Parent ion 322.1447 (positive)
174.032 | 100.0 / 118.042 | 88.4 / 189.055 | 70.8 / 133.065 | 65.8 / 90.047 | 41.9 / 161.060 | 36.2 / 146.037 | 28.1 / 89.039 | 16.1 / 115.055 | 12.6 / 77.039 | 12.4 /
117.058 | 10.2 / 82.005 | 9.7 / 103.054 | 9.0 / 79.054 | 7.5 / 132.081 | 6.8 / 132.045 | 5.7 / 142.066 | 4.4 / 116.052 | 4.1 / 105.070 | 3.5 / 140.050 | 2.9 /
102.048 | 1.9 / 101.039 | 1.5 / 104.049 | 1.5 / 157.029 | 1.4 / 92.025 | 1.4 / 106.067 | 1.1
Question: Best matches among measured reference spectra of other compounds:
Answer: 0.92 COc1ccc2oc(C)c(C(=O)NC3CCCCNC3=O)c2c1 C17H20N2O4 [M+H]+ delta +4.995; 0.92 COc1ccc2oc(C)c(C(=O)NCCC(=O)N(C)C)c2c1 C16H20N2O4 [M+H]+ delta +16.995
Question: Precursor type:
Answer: [M+H]+
Question: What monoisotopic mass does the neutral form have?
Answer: 321.1365
Question: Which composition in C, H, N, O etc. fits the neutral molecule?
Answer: C20H19NO3
Question: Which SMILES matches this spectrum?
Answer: COc1ccc2oc(C)c(C(=O)N3c4ccccc4CC3C)c2c1
Question: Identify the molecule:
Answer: 1-(5-methoxy-2-methyl-1-benzofuran-3-carbonyl)-2-methyl-2,3-dihydro-1H-indole
Question: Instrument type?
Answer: Bruker timsTOF Pro 2
Question: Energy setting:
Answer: 60 eV
Question: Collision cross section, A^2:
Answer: 175.4
